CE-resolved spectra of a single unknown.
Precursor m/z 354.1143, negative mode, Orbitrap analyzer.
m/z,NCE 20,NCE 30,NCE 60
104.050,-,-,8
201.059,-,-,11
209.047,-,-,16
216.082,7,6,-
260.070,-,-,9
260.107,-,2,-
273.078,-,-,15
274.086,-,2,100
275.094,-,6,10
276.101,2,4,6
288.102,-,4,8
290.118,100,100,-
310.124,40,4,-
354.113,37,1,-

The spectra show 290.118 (C19H16NO2-) as the strongest signal at low energy, with 274.086 (C18H12NO2-) taking its place at high energy.
Adduct	[M-H]-
Formula	C20H18FNO4
Smiles	COc1cccc(-c2ccc(NC(=O)C3=C(C(=O)O)CCC3)c(F)c2)c1
Name	Vidofludimus
